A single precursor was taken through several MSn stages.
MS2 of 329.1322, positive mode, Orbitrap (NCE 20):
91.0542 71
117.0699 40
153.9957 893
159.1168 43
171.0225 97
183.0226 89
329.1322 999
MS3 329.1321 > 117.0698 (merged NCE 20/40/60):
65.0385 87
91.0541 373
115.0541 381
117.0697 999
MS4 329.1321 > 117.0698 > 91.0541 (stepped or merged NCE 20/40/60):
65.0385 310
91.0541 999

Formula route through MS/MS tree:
C18H21N2O2S+ -(C9H12N2O2S)-> C9H9+ -(C2H2)-> C7H7+
Precursor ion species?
[M+H]+
Write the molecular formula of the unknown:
C18H20N2O2S
Write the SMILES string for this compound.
NC(=O)c1csc(C(=O)N2CCCC2CCc2ccccc2)c1
